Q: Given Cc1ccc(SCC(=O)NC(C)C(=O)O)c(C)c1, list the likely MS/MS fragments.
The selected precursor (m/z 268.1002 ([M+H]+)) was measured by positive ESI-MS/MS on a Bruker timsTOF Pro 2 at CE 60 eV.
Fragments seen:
**+++ (>30%)** 77.039	79.054	91.055	105.071
**++ (5-30%)** 103.055	107.086	115.054	117.071	119.086	135.027	136.035	151.059
